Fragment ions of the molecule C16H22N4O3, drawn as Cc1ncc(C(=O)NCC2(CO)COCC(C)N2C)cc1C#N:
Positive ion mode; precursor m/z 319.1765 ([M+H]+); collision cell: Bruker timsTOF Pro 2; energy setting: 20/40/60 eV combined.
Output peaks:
```text
140.1070	100
145.0384	75
231.1135	8
251.0386	8
319.1728	34
```
CCS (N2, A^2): 248.2
